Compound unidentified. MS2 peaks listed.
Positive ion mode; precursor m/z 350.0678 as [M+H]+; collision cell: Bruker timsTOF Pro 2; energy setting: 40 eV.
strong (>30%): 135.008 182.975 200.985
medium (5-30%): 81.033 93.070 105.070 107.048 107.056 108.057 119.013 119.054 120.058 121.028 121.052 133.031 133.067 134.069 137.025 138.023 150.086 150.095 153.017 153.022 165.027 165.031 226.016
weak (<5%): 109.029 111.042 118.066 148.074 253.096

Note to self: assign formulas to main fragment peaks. 200.985 C7H5O5S+, 182.975 C7H3O4S+, 135.008 C7H3O3+. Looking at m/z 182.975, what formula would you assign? C7H3O4S+. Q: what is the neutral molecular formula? C16H15NO6S. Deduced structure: O=C(O)c1cc(S(=O)(=O)N2CCOc3ccccc3C2)ccc1O.
